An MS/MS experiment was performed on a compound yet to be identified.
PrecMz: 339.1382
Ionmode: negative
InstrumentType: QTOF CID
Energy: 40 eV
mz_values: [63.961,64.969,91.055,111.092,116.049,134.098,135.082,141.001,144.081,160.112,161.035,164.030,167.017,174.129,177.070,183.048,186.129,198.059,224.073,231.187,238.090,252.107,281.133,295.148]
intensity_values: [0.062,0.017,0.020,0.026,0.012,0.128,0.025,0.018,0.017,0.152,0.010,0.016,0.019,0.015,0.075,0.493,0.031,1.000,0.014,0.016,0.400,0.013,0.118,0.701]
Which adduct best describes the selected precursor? [M-H]-. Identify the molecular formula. C16H24N2O4S. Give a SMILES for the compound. CCCc1ccccc1S(=O)(=O)NC1CCN(CC(=O)O)CC1. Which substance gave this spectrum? 2-[4-(2-propylbenzenesulfonamido)piperidin-1-yl]acetic acid.
